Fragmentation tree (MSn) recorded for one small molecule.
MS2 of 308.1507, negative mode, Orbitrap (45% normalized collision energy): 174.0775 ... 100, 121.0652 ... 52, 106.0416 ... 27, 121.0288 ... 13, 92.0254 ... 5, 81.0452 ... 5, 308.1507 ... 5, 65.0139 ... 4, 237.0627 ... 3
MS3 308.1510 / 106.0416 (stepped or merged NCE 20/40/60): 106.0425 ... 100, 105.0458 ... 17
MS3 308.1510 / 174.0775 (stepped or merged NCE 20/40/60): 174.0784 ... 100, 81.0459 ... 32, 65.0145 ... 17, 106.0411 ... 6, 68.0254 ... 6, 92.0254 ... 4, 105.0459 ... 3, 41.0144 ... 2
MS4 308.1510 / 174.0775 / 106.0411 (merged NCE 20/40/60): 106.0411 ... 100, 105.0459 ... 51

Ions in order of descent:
C17H18N5O-, minus C12H14N2O gives C5H4N3-
C17H18N5O-, minus C9H10O gives C8H8N5-, minus C3H4N2 gives C5H4N3-
Question: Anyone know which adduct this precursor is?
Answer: [M-H]-
Question: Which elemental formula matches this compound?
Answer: C17H19N5O
Question: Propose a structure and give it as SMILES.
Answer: COc1cccc(CCNc2cc(-n3ccnc3C)ncn2)c1
